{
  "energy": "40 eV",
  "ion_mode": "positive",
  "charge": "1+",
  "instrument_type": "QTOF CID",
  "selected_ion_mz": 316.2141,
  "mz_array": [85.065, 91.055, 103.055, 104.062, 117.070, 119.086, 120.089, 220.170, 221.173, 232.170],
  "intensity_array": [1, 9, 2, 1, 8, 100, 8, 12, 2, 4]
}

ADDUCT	[M+H]+
NEUTRAL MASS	315.2059
PRECURSOR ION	C17H26N5O+
FRAGMENTS	232.170 C15H22NO+; 220.170 C14H22NO+; 119.086 C9H11+; 117.070 C9H9+; 91.055 C7H7+
DIAGNOSTIC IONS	91.055 = benzyl/tropylium
FORMULA	C17H25N5O
RDBE	8
GROUPS	tertiary amine; benzene ring
SMILES	Cc1ccc(CCN(Cc2nnn(C)n2)CC2CCCO2)cc1
